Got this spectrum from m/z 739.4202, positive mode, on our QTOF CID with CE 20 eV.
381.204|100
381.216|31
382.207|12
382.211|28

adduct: [2M+Na]+
formula: C20H27FN4O
